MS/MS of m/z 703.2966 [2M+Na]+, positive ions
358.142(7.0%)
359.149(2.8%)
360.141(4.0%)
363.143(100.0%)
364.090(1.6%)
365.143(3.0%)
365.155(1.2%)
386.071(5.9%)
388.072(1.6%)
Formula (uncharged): C18H20N4O3
Instrument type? Bruker timsTOF Pro 2
CE: 40 eV
Collision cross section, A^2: 264.0
